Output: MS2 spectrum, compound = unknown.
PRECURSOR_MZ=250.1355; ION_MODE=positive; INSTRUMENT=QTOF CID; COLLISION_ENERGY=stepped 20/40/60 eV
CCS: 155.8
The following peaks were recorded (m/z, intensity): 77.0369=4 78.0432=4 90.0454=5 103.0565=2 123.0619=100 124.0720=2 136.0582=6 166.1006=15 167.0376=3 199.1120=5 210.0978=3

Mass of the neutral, [M+H]+ basis: 250.1355 - 1.0073 = 249.1282 Da
The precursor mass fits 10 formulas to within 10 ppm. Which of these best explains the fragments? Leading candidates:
C13H16FN3O +1.9 ppm, 90%
C10H17F2N3O2 -2.6 ppm, 28%
C6H13F2N9 +8.1 ppm, 80%
C8H19N5O2S +9.1 ppm, 84%
The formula C13H16FN3O best accounts for the observed fragments, at +1.9 ppm and RDBE 7.
Sub-formulas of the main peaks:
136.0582 C8H7FN+, loss of C5H10N2O
123.0619 C8H8F+, loss of C5H9N3O
Annotated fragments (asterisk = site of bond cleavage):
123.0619 *Cc1cc(F)ccc1C
Spectrum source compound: n1nc(CN(C)Cc2cc(F)ccc2C)oc1C, C13H16FN3O.
